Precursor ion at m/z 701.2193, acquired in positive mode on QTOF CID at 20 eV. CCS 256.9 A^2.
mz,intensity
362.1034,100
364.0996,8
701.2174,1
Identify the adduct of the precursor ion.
[2M+Na]+
Candidate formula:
C16H21NO5S
Main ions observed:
362.1034 C16H21NNaO5S+
